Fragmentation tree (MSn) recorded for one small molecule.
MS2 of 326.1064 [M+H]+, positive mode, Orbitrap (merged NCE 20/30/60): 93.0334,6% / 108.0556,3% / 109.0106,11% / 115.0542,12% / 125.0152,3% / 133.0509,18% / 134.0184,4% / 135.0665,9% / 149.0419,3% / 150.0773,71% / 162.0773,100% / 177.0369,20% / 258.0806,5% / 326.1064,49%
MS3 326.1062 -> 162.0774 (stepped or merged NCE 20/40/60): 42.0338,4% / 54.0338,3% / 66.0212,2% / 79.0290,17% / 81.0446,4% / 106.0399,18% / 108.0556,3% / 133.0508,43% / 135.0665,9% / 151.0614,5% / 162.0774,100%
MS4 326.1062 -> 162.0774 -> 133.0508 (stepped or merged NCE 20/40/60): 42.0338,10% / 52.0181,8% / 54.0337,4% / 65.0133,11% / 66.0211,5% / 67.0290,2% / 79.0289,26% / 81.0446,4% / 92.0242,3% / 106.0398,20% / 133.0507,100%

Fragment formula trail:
C16H16N5OS+ -(C9H8OS)-> C7H8N5+ -(CH3N)-> C6H5N4+
formula: C16H15N5OS
smiles: Cn1cnc2c(NCC(c3ccsc3)c3ccco3)ncnc21
